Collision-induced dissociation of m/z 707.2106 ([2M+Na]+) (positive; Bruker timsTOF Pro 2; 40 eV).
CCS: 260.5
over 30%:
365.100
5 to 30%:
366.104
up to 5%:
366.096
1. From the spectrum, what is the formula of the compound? C15H14F4N4O
2. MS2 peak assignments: 365.100 C15H14F4N4NaO+
